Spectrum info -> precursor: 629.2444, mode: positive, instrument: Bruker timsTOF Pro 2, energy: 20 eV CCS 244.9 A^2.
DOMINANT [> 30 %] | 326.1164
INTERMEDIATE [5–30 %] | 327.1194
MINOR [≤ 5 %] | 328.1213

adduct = [2M+Na]+
formula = C17H18FNO3
fragments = 326.1164 C17H18FNNaO3+
